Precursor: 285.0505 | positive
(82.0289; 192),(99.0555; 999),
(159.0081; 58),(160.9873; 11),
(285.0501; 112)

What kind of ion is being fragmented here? [M+H]+. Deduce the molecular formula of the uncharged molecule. C12H10F2N2O2S. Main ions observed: 159.0081 C7H5F2S+; 99.0555 C4H7N2O+; 82.0289 C4H4NO+. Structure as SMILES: Cc1cc(NC(=O)CSc2ccc(F)c(F)c2)on1. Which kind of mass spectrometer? Bruker timsTOF Pro 2. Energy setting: 20/40/60 eV combined. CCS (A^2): 161.8.
